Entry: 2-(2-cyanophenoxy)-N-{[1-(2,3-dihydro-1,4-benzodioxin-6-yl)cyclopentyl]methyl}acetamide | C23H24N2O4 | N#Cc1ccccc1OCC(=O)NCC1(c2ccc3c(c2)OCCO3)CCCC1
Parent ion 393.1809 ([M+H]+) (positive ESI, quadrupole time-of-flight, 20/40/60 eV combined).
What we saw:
149.060,100%;257.129,48%;217.123,24%;177.067,22%;81.071,16%;132.045,16%;189.067,12%;120.045,11%;393.182,7%;123.045,6%;77.039,5%;79.055,4%;121.065,4%;102.034,3%;104.050,3%;105.034,3%
